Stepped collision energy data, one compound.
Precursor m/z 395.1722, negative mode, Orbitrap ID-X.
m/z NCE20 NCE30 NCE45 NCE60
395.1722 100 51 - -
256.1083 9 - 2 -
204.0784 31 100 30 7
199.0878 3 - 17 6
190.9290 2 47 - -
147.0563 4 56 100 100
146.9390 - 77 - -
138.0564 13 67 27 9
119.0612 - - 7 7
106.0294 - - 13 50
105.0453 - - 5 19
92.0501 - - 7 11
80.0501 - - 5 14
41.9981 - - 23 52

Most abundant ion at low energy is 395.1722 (C21H23N4O4-); at high energy it is 147.0563 (C8H7N2O-).
Q: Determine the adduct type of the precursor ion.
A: [M-H]-
Q: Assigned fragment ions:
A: 204.0784 C10H10N3O2-; 147.0563 C8H7N2O-; 138.0564 C7H8NO2-; 106.0294 C6H4NO-; 105.0453 C6H5N2-; 92.0501 C6H6N-; 80.0501 C5H6N-; 41.9981 CNO-
Q: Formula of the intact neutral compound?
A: C21H24N4O4
Q: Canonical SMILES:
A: Cc1ccc(-c2cc(C(=O)N(C)C3CCN(C(=O)c4cc(C)oc4C)C3)[nH]n2)o1
Q: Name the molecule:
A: N-[1-(2,5-dimethylfuran-3-carbonyl)pyrrolidin-3-yl]-N-methyl-3-(5-methylfuran-2-yl)-1H-pyrazole-5-carboxamide
